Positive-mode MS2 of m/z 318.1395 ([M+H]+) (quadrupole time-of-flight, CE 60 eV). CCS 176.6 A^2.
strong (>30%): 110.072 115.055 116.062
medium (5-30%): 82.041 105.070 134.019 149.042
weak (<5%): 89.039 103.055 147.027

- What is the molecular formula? C15H19N5OS
- Annotated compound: 1-(3,4-dihydro-2H-1-benzothiopyran-4-yl)-3-[3-(1H-1,2,4-triazol-3-yl)propyl]urea
- Structure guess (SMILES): O=C(NCCCc1nc[nH]n1)NC1CCSc2ccccc21
